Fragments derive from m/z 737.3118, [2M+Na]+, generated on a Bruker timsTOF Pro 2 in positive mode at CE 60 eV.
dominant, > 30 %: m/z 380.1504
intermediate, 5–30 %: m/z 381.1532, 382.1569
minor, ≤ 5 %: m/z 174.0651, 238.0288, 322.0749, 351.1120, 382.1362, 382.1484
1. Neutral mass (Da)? 357.1610
2. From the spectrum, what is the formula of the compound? C17H27NO5S
3. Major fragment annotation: 380.1504 C17H27NNaO5S+, 174.0651 C9H11NaO2+
4. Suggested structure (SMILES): CCOc1cc(S(=O)(=O)N2CC(C)OC(C)C2)c(OCC)cc1C
5. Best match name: 4-(2,5-diethoxy-4-methylbenzenesulfonyl)-2,6-dimethylmorpholine
